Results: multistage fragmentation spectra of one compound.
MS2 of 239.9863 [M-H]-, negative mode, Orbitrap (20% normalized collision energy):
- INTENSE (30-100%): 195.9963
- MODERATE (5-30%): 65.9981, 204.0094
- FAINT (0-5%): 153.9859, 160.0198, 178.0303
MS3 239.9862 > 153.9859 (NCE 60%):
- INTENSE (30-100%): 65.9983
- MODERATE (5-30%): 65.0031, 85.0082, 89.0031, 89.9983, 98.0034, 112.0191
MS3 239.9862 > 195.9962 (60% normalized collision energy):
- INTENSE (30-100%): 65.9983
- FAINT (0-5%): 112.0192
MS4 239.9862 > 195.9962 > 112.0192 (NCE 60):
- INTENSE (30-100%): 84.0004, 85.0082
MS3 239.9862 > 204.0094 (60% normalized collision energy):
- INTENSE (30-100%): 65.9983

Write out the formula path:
C10H4ClFNO3- -(CO2)-> C9H4ClFNO-
C10H4ClFNO3- -(ClH)-> C10H3FNO3-
1. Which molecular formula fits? C10H5ClFNO3
2. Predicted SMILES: O=C(O)c1cnoc1-c1ccc(F)cc1Cl
